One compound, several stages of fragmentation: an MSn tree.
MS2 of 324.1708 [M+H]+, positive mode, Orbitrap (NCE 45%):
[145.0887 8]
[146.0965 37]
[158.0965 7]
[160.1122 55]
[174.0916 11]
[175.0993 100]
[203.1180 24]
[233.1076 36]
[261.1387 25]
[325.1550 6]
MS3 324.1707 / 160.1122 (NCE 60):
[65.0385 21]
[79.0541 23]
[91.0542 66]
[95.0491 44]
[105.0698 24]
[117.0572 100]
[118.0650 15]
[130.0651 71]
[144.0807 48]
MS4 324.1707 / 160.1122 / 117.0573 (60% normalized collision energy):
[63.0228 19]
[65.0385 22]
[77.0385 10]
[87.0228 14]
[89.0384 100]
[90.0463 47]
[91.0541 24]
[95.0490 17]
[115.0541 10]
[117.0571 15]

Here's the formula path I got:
C19H22N3O2+, minus C8H8N2O2 gives C11H14N+, minus C3H7 gives C8H7N+
1. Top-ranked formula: C19H21N3O2
2. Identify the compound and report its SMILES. Cc1ccc(NC2CCCN(c3ccccc3)C2=O)cc1C(N)=O
